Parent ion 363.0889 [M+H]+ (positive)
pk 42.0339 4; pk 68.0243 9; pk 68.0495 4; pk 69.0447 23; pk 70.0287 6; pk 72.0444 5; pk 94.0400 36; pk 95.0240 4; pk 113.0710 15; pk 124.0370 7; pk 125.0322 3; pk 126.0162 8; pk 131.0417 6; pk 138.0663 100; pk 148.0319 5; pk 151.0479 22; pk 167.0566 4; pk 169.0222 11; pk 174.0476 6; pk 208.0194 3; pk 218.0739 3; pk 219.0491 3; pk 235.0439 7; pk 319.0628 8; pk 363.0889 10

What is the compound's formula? C11H12F6N4O3
Major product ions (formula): 319.0628 C9H9F6N4O2+; 235.0439 C7H6F3N4O2+; 167.0566 C6H7N4O2+; 72.0444 C3H6NO+; 70.0287 C3H4NO+; 68.0495 C4H6N+; 42.0339 C2H4N+
Calculate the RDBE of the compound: 5
Present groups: morpholine, trifluoromethyl
Please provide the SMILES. FC(F)(F)COc1nc(OCC(F)(F)F)nc(N2CCOCC2)n1
Instrument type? Orbitrap ID-X
Collision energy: NCE 60%
